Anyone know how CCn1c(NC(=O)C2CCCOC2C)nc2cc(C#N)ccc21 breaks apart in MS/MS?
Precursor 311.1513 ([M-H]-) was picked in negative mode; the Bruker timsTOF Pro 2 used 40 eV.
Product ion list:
156.0443 23
157.0523 999
183.0308 32
185.0836 104
283.1202 30
311.1529 43
